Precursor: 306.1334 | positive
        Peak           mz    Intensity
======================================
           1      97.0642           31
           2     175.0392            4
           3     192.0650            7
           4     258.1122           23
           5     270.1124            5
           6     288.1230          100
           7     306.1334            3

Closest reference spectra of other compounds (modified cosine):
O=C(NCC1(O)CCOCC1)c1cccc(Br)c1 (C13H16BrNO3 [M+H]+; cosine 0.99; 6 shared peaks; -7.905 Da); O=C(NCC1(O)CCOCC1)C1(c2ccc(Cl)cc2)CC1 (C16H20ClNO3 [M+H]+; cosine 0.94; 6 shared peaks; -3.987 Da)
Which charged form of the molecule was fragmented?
[M+H]+
What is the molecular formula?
C16H19NO5
Give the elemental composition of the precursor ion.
C16H20NO5+
Anyone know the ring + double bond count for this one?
8
Structure, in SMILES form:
C1CC(O)(CNC(=O)c2cc3cccc(OC)c3o2)CCO1
Instrument:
Orbitrap ID-X
Collision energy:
NCE 15
